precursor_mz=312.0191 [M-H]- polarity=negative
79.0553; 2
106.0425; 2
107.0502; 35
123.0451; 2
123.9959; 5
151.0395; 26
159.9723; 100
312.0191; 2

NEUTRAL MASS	313.0272
FORMULA	C14H13Cl2NO3
FRAGMENTS	159.9723 C6H4Cl2N-, 151.0395 C8H7O3-, 107.0502 C7H7O-
RDBE	8
GROUPS	carboxylic acid; amide; benzene ring; aryl chloride
SMILES	O=C(O)C1CC=CCC1C(=O)Nc1cc(Cl)ccc1Cl
INSTRUMENT	Orbitrap ID-X, MSn scans merged into one pseudo-MS2
COLLISION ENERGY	stepped or merged NCE 20/30/40/60
